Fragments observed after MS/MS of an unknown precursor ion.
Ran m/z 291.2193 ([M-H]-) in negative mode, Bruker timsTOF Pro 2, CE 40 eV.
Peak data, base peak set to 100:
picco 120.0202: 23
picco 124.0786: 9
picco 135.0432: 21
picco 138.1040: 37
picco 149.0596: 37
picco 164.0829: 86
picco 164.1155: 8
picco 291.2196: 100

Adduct [M-H]- -> M = 291.2193 + 1.0073 = 292.2266 Da
Considering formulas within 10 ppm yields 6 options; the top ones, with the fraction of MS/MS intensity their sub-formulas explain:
C16H28N4O +0.9 ppm, 92%
C14H33N2O2P -4.8 ppm, 17%
C9H25FN10 +6.2 ppm, 56%
Result: C16H28N4O explains the most MS/MS signal at +0.9 ppm, RDBE 5.
Consistent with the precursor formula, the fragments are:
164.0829 C8H10N3O-, loss of C8H17N
149.0596 C7H7N3O-, loss of C9H20N
138.1040 C7H12N3-, loss of C9H15NO
135.0432 C6H5N3O-, loss of C10H22N
120.0202 C5H2N3O-, loss of C11H25N
Verdict: CCCc1cc(NC(=O)N2CCCC(CC)CC2)n(C)n1 (formula C16H28N4O).
